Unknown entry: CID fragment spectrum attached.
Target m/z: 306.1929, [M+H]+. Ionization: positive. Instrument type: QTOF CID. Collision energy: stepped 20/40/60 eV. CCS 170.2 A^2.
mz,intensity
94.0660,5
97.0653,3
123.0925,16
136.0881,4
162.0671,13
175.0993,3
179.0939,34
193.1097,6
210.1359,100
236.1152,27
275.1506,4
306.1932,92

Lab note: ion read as [M+H]+, so M = 306.1929 - 1.0073 = 305.1856 Da.
Filtering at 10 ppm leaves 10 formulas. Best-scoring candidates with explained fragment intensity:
C15H23N5O2 +1.5 ppm, 100%
C13H28N3O3P -3.9 ppm, 94%
C10H24ClN9 +4.3 ppm, 98%
C14H28ClN3O2 -4.5 ppm, 82%
C13H22F3N5 +9.5 ppm, 86%
Best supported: C15H23N5O2, mass error +1.5 ppm, RDBE 7.
Interpretation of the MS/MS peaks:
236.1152 C10H14N5O2+, loss of C5H10
210.1359 C9H16N5O+, loss of C6H8O
193.1097 C9H13N4O+, loss of C6H11NO
179.0939 C8H11N4O+, loss of C7H13NO
162.0671 C8H8N3O+, loss of C7H16N2O
Everything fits CNC(=O)c1nc(C2CCN(C(=O)CC3CC3C)CC2)n[nH]1, a C15H23N5O2 molecule.
